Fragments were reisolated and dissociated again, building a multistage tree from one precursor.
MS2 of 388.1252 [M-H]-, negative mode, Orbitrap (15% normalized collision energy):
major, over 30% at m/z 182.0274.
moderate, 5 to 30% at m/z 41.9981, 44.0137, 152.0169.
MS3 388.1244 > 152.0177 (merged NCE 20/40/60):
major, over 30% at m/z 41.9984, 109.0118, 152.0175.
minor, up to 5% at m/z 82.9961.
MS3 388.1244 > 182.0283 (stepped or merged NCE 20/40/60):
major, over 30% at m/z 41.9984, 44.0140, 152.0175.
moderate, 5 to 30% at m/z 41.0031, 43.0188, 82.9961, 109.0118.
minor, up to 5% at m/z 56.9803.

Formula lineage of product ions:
C18H19FN5O2S- -(C11H13FN4O)-> C7H6NOS-
C18H19FN5O2S- -(C10H11FN4)-> C8H8NO2S-
Formula: C18H20FN5O2S
Smiles: Cc1c(NC(=O)NC(CCO)c2cccs2)nnn1Cc1ccccc1F
